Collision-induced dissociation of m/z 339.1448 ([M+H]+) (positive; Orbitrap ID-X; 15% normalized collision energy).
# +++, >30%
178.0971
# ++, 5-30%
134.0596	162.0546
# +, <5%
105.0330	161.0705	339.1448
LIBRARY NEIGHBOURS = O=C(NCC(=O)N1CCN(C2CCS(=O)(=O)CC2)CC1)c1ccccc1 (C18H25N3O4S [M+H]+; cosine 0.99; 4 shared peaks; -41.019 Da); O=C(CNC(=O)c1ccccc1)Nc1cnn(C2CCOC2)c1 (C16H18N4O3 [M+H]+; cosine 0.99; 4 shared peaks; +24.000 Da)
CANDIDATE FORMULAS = C18H18N4O3 (-1.1 ppm), C13H19ClN8O (+1.4 ppm), C11H24ClN6O2P (-3.4 ppm); 28 CHNOPSFCl formulas within 5 ppm
FORMULA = C18H18N4O3
FRAGMENTS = 178.0971 C9H12N3O+, 162.0546 C9H8NO2+, 134.0596 C8H8NO+, 105.0330 C7H5O+
DIAGNOSTIC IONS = 105.0330 = benzoyl
SMILES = CC(=O)Nc1ccc(C=NNC(=O)CNC(=O)c2ccccc2)cc1
